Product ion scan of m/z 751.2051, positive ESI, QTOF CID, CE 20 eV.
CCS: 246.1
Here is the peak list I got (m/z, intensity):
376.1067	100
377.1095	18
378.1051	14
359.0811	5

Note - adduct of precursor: [2M+H]+. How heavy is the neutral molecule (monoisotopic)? 375.0986. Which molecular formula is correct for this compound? C18H18ClN3O4.
